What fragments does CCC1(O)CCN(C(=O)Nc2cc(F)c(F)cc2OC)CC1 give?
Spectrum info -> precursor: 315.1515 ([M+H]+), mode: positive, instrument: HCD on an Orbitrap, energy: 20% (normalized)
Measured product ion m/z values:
strong (>30%): 297.1411 [C15H19F2N2O2+]
medium (5-30%): 112.1120 [C7H14N+] 138.0914 [C8H12NO+] 96.0807 [C6H10N+] 215.0628 [C9H9F2N2O2+]
weak (<5%): 156.1018 [C8H14NO2+] 70.0651 [C4H8N+] 110.0964 [C7H12N+]
